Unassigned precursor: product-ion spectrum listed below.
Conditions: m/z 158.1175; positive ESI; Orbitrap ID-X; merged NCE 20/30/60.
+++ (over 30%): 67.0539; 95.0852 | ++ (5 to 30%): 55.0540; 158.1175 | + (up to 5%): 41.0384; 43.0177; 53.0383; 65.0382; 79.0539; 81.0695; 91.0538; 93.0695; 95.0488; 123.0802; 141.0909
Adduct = [M+H]+
Formula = C8H15NO2
Smiles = NCC1CCC(C(=O)O)CC1
Name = tranexamic acid
